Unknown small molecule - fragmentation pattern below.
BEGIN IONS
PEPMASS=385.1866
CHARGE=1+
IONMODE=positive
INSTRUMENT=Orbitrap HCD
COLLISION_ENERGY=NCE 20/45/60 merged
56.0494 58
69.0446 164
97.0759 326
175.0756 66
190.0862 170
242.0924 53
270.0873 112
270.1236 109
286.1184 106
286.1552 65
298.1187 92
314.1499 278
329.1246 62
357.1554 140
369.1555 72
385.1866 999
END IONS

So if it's [M+H]+, the molecule itself is 385.1866 - 1.0073 = 384.1793 Da.
41 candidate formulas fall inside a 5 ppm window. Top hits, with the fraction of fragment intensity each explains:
C20H24N4O4 -1.1 ppm, 100%
C11H26FN8O4P -1.4 ppm, 100%
C13H24N10O2S -2.9 ppm, 97%
Fragment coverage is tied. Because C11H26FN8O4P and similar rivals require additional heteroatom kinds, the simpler C20H24N4O4 is chosen (-1.1 ppm; RDBE 11).
With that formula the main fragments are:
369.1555 C19H21N4O4+, loss of CH4
357.1554 C18H21N4O4+, loss of ethylene (C2H4)
329.1246 C16H17N4O4+, loss of C4H8
Fragment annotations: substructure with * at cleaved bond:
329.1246 *n1c(=O)c2c(nc(C=Cc3ccc(OC)c(OC)c3)n2C)n(*)c1=O
Which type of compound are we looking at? Imidazopyrimidines / Purines and purine derivatives
Compound: Istradefylline. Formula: C20H24N4O4. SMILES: c1(=O)n(CC)c(=O)c2c(nc(C=Cc3ccc(OC)c(OC)c3)n2C)n1CC.
The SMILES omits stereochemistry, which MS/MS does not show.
